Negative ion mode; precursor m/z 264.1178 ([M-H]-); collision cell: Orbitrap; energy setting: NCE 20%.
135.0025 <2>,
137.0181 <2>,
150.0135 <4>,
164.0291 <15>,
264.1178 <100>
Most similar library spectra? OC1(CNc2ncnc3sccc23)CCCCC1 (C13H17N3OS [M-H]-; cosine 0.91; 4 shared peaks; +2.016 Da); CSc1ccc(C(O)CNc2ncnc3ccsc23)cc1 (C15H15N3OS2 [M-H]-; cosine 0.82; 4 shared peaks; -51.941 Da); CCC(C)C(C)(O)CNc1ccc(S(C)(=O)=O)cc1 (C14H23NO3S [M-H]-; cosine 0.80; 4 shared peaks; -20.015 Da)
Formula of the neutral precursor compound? C13H19N3OS
Key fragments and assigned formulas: 164.0291 C7H6N3S-, 150.0135 C6H4N3S-
Which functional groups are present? alcohol, thiophene, pyrimidine
Identified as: 4,4-dimethyl-1-({thieno[3,2-d]pyrimidin-4-yl}amino)pentan-2-ol
Output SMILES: CC(C)(C)CC(O)CNc1ncnc2ccsc12
